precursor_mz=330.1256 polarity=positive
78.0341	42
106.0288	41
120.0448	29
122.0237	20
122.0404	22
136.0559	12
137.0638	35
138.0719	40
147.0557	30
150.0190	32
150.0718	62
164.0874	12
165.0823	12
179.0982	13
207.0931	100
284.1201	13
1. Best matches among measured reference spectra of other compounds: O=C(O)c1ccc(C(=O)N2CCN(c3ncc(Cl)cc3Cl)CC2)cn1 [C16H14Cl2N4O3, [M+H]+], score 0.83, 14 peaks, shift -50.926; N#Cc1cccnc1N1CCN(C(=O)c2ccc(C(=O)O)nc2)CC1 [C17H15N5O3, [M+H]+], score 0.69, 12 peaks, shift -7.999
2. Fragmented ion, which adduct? [M+H]+
3. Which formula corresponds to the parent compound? C17H16FN3O3
4. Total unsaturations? 11
5. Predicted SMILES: N1(c2cccc(F)c2)CCN(C(=O)c2ccc(C(=O)O)nc2)CC1
6. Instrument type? Bruker timsTOF Pro 2
7. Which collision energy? 40 eV
8. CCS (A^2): 178.7
